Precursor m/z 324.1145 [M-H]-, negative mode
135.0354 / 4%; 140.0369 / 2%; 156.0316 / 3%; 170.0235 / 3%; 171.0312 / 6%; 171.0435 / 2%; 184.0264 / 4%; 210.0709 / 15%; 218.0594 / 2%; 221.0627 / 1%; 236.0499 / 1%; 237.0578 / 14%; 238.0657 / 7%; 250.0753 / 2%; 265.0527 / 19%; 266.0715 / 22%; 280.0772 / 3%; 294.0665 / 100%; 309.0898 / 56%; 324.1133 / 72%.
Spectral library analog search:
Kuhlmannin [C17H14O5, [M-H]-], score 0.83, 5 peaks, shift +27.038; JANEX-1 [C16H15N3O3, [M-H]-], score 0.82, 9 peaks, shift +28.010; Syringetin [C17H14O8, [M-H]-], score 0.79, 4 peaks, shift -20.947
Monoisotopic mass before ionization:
325.1227
Candidate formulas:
C10H20FN5O4S (-0.7 ppm), C14H25Cl2NO3 (+1.9 ppm), C18H16FN3O2 (-2.7 ppm), C16H15F4N3 (+4.8 ppm); 25 CHNOPSFCl formulas within 5 ppm
So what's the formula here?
C18H16FN3O2
Predicted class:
Anisoles
Best-matching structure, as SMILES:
c1(OC)cc2c(cc1OC)Cc1c(Nc3cccc(F)c3)n[nH]c1-2
Which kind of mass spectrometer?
Orbitrap ID-X
Collision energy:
merged NCE 20/30/60
